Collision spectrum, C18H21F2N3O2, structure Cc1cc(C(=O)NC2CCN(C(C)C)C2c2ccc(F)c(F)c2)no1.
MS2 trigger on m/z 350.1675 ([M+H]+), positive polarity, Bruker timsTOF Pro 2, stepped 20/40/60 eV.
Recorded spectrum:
72.0811=10
110.0244=14
127.0361=6
133.0458=4
145.0455=8
153.0509=7
154.0489=3
164.0427=7
165.0515=15
180.0625=3
182.0783=32
224.1250=18
279.0941=3
291.0941=3
308.1204=3
350.1682=100
CCS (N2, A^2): 184.0
